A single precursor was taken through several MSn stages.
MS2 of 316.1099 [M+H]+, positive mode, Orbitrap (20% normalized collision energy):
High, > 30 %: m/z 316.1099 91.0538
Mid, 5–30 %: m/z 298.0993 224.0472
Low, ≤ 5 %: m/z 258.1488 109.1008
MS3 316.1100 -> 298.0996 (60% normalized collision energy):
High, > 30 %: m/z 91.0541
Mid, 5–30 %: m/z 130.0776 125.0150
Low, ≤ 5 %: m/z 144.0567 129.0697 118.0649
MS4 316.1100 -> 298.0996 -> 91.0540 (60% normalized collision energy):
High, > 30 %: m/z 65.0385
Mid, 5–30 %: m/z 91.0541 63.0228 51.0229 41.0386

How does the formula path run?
C18H19ClNO2+ -(H2O)-> C18H17ClNO+ -(C11H10ClNO)-> C7H7+
Formula	C18H18ClNO2
Smiles	O=C(O)C1CN(Cc2ccccc2)CC1c1ccc(Cl)cc1
